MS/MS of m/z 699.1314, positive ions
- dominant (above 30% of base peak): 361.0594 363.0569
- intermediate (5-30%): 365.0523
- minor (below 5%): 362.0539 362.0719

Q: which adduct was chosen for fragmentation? [2M+Na]+
Provide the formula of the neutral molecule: C15H16Cl2N4O
Instrument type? Bruker timsTOF Pro 2
Which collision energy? 20/40/60 eV combined
Collision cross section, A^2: 271.1
